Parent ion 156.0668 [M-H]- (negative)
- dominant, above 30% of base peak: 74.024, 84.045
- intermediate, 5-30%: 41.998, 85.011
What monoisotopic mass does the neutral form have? 157.0739. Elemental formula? C7H11NO3. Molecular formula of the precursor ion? C7H10NO3-. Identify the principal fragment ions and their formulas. 84.045 C4H6NO-, 74.024 C2H4NO2-, 41.998 CNO-. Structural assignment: O=C(O)CNC(=O)C1CCC1. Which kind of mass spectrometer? Orbitrap ID-X. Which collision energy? NCE 60%.
